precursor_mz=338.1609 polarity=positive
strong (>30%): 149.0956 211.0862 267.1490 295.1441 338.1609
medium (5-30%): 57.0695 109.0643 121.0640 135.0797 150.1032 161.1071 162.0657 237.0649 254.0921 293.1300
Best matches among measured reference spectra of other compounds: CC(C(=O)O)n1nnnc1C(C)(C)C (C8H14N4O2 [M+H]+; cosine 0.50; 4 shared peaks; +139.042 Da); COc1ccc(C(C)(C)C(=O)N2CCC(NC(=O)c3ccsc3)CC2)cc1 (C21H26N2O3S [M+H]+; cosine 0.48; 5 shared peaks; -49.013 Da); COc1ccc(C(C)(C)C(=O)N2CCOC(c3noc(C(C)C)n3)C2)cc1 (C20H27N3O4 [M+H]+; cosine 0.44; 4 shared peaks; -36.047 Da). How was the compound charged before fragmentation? [M+H]+. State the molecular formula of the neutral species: C18H19N5O2. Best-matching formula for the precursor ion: C18H20N5O2+. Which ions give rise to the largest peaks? 149.0956 C10H13O+; 135.0797 C9H11O+; 57.0695 C4H9+. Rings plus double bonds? 12. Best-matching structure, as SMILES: c1cc(C(C)(C)C)ccc1Oc1nnnn1-c1ccc(C(N)=O)cc1. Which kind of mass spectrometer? Orbitrap ID-X. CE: NCE 20.
